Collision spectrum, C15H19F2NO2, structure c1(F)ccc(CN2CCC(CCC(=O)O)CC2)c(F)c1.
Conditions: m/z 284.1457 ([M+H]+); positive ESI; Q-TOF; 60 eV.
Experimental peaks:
127.036 100 C7H5F2+
107.030 13 C7H4F+
101.020 15
77.039 3
CCS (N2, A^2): 165.7
